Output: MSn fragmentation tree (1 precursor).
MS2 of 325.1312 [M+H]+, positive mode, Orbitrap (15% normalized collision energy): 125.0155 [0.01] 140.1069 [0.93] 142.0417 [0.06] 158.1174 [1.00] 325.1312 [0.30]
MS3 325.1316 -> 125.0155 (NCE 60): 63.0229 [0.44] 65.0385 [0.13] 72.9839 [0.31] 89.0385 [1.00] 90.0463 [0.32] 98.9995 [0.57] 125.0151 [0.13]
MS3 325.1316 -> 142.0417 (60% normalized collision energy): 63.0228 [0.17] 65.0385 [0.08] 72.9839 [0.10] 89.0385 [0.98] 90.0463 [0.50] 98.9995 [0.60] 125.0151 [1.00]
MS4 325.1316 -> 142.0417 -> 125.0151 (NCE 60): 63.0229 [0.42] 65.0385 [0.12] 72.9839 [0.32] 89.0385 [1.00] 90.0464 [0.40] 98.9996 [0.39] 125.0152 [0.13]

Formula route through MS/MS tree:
C16H22ClN2O3+ -(C9H16N2O3)-> C7H6Cl+
C16H22ClN2O3+ -(C9H13NO3)-> C7H9ClN+ -(H3N)-> C7H6Cl+
Formula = C16H21ClN2O3
Smiles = c1(Cl)cccc(CNC(=O)N2CCCCC2CCC(=O)O)c1
